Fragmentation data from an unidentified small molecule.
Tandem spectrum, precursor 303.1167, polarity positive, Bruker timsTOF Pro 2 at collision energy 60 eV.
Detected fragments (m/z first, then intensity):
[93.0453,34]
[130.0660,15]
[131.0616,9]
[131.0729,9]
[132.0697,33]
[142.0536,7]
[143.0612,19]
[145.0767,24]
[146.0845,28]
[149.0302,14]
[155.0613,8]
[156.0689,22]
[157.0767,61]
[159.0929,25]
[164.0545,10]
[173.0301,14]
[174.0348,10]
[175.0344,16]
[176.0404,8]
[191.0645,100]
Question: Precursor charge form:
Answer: [M+H]+
Question: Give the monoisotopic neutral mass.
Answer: 302.1089
Question: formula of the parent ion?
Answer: C16H19N2O2S+
Question: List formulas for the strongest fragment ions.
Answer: 191.0645 C10H11N2S+, 157.0767 C10H9N2+, 93.0453 C5H5N2+
Question: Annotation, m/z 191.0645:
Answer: C10H11N2S+
Question: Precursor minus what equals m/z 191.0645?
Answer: C6H8O2
Question: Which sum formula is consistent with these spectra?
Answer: C16H18N2O2S
Question: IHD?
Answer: 9
Question: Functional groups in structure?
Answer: amide, pyridine, thiophene
Question: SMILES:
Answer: Cc1cc(-c2ncccc2NC(=O)C2CCOCC2)cs1
Question: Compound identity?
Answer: N-[2-(5-methylthiophen-3-yl)pyridin-3-yl]oxane-4-carboxamide
